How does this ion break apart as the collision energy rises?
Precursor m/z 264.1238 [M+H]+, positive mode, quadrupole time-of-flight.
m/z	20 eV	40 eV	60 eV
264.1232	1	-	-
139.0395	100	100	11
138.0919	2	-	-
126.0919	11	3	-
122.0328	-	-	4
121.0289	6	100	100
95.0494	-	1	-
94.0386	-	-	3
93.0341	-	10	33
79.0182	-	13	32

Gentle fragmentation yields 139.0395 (C7H7O3+) as the main ion, while stronger fragmentation makes 121.0289 (C7H5O2+) the main ion.
Q: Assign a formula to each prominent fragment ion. 139.0395 C7H7O3+, 126.0919 C7H12NO+, 121.0289 C7H5O2+, 93.0341 C6H5O+, 79.0182 C5H3O+
Elemental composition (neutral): C14H17NO4
Annotated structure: Cc1oc(CN(C)C(=O)C2CC=CC2)cc1C(=O)O
